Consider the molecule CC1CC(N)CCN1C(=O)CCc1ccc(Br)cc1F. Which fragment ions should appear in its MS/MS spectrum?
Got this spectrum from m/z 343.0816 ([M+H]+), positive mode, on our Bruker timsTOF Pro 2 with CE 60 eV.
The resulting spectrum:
strong (>30%): 186.956 122.053 98.097
medium (5-30%): 121.046 108.037 102.047 101.037 96.037 81.070 69.070
weak (<5%): 200.970 107.029 70.065
